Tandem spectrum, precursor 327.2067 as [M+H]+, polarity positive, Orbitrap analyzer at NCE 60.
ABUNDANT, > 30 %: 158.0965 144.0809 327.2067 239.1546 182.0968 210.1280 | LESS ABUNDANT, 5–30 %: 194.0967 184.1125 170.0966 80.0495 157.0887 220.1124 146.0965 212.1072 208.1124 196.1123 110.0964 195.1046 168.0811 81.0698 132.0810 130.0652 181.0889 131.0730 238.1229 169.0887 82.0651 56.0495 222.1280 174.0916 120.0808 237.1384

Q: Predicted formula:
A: C20H26N2O2
Q: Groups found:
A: alcohol; tertiary amine; aniline nitrogen; benzene ring; piperidine
Q: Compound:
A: Aritmina
Q: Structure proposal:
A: CCC1C2CC3C4N(C)c5ccccc5C45CC(C2C5O)N3C1O
Q: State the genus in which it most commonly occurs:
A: Rauvolfia
